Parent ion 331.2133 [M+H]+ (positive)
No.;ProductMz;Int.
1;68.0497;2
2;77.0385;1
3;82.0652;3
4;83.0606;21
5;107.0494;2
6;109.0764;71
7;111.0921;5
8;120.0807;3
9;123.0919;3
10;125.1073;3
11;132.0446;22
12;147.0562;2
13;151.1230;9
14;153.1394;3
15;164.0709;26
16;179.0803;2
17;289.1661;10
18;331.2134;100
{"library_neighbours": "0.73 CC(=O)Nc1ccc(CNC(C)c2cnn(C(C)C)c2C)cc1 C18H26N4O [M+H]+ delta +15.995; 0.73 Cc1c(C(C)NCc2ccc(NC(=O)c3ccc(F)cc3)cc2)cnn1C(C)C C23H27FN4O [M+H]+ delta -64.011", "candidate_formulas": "C10H28ClFN8O (+0.5 ppm), C18H26N4O2 (+1.4 ppm), C15H30ClF3N2 (+3.2 ppm), C16H25F3N4 (+8.8 ppm); 20 CHNOPSFCl formulas within 10 ppm", "formula": "C18H26N4O2", "precursor_ion": "C18H27N4O2+", "fragments": "164.0709 C9H10NO2+, 132.0446 C8H6NO+, 109.0764 C6H9N2+", "rdbe": "8", "smiles": "CC(NCc1ccc(NC(=O)OC)cc1)c1cnn(C(C)C)c1C", "instrument": "Bruker timsTOF Pro 2", "collision_energy": "20/40/60 eV combined", "ccs": "171.2"}
